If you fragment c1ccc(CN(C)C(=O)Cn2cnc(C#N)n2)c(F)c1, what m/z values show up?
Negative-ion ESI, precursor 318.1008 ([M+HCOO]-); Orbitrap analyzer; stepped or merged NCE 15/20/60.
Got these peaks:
44.9977	323
65.0140	48	C3HN2-
93.0202	999	C3HN4-
252.0885	422	C13H10N5O-
272.0948	299	C13H11FN5O-
